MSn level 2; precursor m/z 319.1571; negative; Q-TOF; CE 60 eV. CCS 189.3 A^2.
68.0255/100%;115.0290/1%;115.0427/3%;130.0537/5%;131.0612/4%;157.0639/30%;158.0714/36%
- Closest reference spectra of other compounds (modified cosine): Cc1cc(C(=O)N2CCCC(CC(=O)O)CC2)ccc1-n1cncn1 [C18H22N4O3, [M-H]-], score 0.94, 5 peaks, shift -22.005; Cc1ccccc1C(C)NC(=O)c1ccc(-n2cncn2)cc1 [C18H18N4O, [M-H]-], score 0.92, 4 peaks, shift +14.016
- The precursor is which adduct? [M-H]-
- Formula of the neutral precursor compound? C19H20N4O
- Canonical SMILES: c1cc(C(=O)Nc2ccc(C(C)C)cc2)cc(C)c1-n1cncn1
